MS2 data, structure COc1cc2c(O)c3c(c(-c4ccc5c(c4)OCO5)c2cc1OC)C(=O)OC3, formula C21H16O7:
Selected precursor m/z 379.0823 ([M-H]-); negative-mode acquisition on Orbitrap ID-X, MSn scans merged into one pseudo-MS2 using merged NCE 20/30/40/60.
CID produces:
mz,intensity,formula
379.081,100,C21H15O7-
290.058,69,C18H10O4-
304.037,56,C18H8O5-
276.043,46,C17H8O4-
319.061,44,C19H11O5-
289.050,43,C18H9O4-
248.048,25,
261.055,23,C17H9O3-
247.040,20,
304.073,19,C19H12O4-
334.084,19,C20H14O5-
275.035,16,
